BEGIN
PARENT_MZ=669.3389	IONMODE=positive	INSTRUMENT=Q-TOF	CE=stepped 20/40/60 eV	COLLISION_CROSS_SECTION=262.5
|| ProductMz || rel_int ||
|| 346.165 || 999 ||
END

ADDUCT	[2M+Na]+
FORMULA	C18H21N5O
FRAGMENTS	346.165 C18H21N5NaO+
